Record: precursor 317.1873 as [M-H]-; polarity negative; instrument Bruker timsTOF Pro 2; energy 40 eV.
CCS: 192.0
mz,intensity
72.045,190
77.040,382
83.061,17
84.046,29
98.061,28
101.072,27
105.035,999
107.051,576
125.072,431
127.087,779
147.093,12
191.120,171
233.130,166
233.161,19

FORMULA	C18H26N2O3
SMILES	CC(O)(CC(=O)N1CCN(Cc2ccc(O)cc2)CC1)C1CC1
NAME	3-cyclopropyl-3-hydroxy-1-{4-[(4-hydroxyphenyl)methyl]piperazin-1-yl}butan-1-one
